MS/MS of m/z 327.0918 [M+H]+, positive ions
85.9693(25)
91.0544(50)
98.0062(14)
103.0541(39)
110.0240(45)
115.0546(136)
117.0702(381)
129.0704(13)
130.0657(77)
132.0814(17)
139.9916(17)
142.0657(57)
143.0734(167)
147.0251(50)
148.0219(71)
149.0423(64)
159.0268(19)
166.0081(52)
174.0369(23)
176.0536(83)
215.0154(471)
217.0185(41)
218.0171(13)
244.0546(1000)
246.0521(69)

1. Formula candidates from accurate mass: C16H14N4O2S (+2.4 ppm), C9H18ClF3N2O5 (-3.4 ppm), C12H16F2O8 (+9.8 ppm); 84 CHNOPSFCl formulas within 10 ppm
2. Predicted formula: C16H14N4O2S
3. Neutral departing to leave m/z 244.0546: C4H5NO
4. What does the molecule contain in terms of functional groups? amide, benzene ring
5. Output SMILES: Cc1cc(C(=O)Nc2nnc(C3(c4ccccc4)CC3)s2)no1
6. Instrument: Bruker timsTOF Pro 2
7. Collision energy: 40 eV
8. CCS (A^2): 176.8
